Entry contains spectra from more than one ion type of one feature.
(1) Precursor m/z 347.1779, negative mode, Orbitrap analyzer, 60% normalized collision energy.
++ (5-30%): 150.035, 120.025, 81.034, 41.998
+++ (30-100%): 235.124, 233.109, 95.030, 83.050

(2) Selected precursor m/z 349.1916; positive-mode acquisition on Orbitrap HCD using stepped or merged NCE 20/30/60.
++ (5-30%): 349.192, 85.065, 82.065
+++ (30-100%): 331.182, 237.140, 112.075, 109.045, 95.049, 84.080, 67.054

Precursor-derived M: 348.1852 from 347.1779 as [M-H]-, 348.1843 from 349.1916 as [M+H]+.
formula	C19H25FN2O3
fragments	from the [M-H]- precursor, 95.030 C6H4F-, 83.050 C5H7O-, 81.034 C5H5O-, 41.998 CNO-
smiles	O=C(NCc1ccc(F)cc1)C1CCN(C(=O)C2(O)CCCC2)CC1
